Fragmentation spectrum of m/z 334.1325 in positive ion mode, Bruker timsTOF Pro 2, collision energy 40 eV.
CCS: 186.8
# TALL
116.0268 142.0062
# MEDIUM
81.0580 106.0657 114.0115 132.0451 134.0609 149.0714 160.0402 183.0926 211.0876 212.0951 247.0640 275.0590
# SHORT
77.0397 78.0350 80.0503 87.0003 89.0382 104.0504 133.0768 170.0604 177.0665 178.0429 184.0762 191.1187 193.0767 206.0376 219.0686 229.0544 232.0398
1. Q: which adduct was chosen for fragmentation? [M+H]+
2. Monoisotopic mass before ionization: 333.1244
3. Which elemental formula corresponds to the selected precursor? C17H21ClN3O2+
4. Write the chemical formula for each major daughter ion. 275.0590 C14H12ClN2O2+, 160.0402 C9H6NO2+, 142.0062 C6H5ClNO+, 116.0268 C5H7ClN+, 81.0580 C5H7N+
5. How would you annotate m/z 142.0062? C6H5ClNO+
6. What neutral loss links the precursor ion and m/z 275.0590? C3H9N
7. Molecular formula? C17H20ClN3O2
8. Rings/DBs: 9
9. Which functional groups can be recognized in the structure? amide, benzene ring, aryl chloride
10. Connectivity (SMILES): Cc1ccc(NC(=O)c2cc(Cl)cn2C)cc1C(=O)NC(C)C
